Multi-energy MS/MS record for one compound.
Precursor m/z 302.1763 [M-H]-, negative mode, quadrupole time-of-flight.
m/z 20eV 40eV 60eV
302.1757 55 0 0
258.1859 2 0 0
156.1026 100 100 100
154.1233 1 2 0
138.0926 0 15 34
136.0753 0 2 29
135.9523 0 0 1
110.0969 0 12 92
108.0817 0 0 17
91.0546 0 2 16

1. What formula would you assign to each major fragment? 156.1026 C8H14NO2-, 138.0926 C8H12NO-, 136.0753 C8H10NO-, 110.0969 C7H12N-, 108.0817 C7H10N-, 91.0546 C7H7-
2. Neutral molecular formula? C18H25NO3
3. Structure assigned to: 3-[1-(4-phenylbutanoyl)piperidin-2-yl]propanoic acid
4. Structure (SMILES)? O=C(O)CCC1CCCCN1C(=O)CCCc1ccccc1
